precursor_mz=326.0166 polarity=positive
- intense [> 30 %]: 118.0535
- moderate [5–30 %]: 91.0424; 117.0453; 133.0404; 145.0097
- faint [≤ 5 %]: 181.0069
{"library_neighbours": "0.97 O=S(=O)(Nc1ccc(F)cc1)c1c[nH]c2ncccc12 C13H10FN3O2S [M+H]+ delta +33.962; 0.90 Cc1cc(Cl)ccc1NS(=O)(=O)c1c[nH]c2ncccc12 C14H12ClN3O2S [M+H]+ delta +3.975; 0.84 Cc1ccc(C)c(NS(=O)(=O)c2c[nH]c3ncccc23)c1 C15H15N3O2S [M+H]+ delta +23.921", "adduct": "[M+H]+", "candidate_formulas": "C11H3ClF3N7 (+0.8 ppm), C13H9ClFN3O2S (+1.6 ppm), C8H18Cl2NO4PS (+6.8 ppm); 85 CHNOPSFCl formulas within 10 ppm", "formula": "C13H9ClFN3O2S", "smiles": "O=S(=O)(Nc1ccc(Cl)cc1F)c1c[nH]c2ncccc12", "instrument": "Bruker timsTOF Pro 2", "collision_energy": "40 eV", "ccs": "170.3"}
